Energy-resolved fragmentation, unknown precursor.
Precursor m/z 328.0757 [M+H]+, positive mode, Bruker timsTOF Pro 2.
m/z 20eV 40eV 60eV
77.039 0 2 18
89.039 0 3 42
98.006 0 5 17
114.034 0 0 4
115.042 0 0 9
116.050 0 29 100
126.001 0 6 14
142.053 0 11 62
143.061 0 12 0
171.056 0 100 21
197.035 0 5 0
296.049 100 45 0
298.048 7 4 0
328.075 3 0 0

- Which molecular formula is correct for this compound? C16H13N3O3S
- Which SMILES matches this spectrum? COC(=O)c1cc(C(=O)Nc2ccsc2)n(-c2ccccc2)n1
